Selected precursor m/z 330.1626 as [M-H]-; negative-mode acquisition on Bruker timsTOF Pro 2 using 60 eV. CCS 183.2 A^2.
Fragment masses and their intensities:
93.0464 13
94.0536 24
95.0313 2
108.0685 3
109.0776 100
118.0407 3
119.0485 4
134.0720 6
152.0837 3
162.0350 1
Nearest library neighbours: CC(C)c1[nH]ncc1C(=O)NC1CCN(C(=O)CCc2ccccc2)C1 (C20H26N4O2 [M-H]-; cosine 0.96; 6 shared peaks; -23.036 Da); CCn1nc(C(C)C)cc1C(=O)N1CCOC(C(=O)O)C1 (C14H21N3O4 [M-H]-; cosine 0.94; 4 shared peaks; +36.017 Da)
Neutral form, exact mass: 331.1696
Which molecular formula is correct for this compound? C18H22FN3O2
Which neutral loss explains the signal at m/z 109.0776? C12H12FNO2
Suggested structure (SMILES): CC(C)c1nc(C(=O)NC2(c3ccc(F)cc3)CCOCC2)c[nH]1
Which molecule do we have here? N-[4-(4-fluorophenyl)oxan-4-yl]-2-(propan-2-yl)-1H-imidazole-4-carboxamide
